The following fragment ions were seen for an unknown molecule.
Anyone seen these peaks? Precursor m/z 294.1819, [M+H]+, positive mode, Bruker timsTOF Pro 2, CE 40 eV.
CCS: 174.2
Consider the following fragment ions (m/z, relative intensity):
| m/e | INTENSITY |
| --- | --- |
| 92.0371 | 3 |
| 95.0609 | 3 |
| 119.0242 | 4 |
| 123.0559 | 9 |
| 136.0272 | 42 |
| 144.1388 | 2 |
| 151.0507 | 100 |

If [M+H]+ is correct, the neutral compound is 294.1819 - 1.0073 = 293.1746 Da.
Candidate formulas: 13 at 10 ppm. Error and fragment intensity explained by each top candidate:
C8H23N9OS 0.0 ppm, 3%
C15H23N3O3 +2.3 ppm, 100%
C13H20FN7 -6.1 ppm, 3%
C8H20FN9O2 +7.6 ppm, 31%
Fragment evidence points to C15H23N3O3; deviation +2.3 ppm, 6 rings plus double bonds.
Annotated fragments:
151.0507 C7H7N2O2+, loss of C8H17NO
136.0272 C6H4N2O2+, loss of C9H20NO
123.0559 C6H7N2O+, loss of C9H17NO2
119.0242 C6H3N2O+, loss of C9H21NO2
95.0609 C5H7N2+, loss of C10H17NO3
We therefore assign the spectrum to COc1ncccc1NC(=O)N1CCCOC(C(C)C)C1, a compound of formula C15H23N3O3.
